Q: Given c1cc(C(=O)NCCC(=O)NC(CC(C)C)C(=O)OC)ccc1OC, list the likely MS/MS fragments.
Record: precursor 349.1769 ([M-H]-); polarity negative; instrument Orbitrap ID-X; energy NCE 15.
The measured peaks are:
317.1483=94%
273.1595=6%
189.0654=4%
166.0859=79%
154.0862=4%
150.0548=100%
